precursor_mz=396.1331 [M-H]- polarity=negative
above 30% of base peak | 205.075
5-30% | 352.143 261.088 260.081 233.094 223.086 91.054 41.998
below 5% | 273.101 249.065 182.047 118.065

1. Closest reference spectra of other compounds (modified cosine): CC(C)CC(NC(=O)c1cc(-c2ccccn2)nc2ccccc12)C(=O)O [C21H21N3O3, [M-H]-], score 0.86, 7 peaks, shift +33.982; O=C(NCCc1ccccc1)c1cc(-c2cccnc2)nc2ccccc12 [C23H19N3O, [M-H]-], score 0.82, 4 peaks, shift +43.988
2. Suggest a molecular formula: C24H19N3O3
3. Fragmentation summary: 352.143 C23H18N3O-, 273.101 C18H13N2O-, 261.088 C16H11N3O-, 260.081 C16H10N3O-, 118.065 C8H8N-, 91.054 C7H7-, 41.998 CNO-
4. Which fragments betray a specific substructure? 41.998 = cyanate
5. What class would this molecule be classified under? Carboxylic acids and derivatives / Amino acids, peptides, and analogues
6. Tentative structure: O=C(NC(Cc1ccccc1)C(=O)O)c1cc(-c2ccccn2)nc2ccccc12
7. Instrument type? Orbitrap ID-X
8. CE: NCE 30%
